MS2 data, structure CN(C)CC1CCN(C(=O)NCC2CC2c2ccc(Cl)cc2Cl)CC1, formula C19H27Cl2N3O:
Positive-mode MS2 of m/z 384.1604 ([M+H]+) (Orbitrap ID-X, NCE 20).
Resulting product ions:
Mz 58.0651 Int 4 [C3H8N+]
Mz 98.0963 Int 100 [C6H12N+]
Mz 124.0756 Int 3 [C7H10NO+]
Mz 169.1335 Int 42 [C9H17N2O+]
Mz 198.1600 Int 6 [C10H20N3O+]
Mz 199.0075 Int 5 [C10H9Cl2+]
Mz 339.1020 Int 25 [C17H21Cl2N2O+]
Mz 384.1597 Int 21 [C19H28Cl2N3O+]
